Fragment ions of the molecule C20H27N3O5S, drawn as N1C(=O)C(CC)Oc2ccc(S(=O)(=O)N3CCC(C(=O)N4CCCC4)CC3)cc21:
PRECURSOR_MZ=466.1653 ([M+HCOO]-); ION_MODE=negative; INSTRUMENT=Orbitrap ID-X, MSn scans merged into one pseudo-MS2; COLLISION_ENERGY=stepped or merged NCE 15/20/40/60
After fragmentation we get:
strong (>30%): 117.022 [C7H3NO-] 163.064 [C9H9NO2-] 175.064 [C10H9NO2-] 392.165 [C19H26N3O4S-] 420.160 [C20H26N3O5S-]
medium (5-30%): 147.069 [C9H9NO-] 181.991 [C7H4NO3S-] 352.133 [C16H22N3O4S-]
